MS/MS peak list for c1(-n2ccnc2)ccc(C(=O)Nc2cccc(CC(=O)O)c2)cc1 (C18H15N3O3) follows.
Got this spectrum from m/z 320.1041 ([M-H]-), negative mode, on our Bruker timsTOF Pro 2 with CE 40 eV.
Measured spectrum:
      m/z Intensity assignment
=============================
 132.0462        73   C8H6NO-
 143.0613      1000   C9H7N2-
 276.1151       224 C17H14N3O-
CCS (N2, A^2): 182.0
